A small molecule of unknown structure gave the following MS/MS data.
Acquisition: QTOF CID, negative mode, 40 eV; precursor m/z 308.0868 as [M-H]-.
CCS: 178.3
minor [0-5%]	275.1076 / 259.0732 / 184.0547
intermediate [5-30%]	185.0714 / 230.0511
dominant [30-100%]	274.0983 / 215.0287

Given [M-H]-, one obtains M = 308.0868 + 1.0073 = 309.0941 Da.
Mass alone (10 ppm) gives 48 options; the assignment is C17H15N3OS, error +1.6 ppm, RDBE 12.
Which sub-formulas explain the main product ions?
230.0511 C12H10N2OS-, loss of C5H4N
215.0287 C11H7N2OS-, loss of C6H7N
185.0714 C11H9N2O-, loss of C6H5NS
Which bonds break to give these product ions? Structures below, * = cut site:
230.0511 *CSc1nc(=O)c(C)c(-c2ccccc2)[nH]1
215.0287 *Sc1nc(=O)c(C)c(-c2ccccc2)[nH]1
185.0714 *c1nc(=O)c(C)c(-c2ccccc2)[nH]1
With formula C17H15N3OS, the structure that explains the spectrum is n1ccccc1CSc1nc(=O)c(C)c(-c2ccccc2)[nH]1.
